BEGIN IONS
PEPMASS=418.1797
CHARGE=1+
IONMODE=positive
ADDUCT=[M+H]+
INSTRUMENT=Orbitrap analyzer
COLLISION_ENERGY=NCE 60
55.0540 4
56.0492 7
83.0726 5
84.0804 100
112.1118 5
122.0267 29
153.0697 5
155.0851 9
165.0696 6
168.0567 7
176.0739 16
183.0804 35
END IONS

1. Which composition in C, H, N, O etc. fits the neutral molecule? C21H27N3O4S
2. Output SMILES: CCS(=O)(=O)N1CCC(NC(=O)NCc2cccc(Oc3ccccc3)c2)CC1
